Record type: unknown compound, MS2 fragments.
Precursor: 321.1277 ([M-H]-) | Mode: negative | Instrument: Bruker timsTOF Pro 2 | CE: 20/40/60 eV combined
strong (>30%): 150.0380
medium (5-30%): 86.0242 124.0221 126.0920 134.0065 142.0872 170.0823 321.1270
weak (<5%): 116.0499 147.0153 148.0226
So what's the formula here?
C16H22N2O3S
Structure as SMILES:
CCC(C)N(CC(=O)O)CC(=O)N1CCSc2ccccc21
Chemical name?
2-[(butan-2-yl)[2-(3,4-dihydro-2H-1,4-benzothiazin-4-yl)-2-oxoethyl]amino]acetic acid
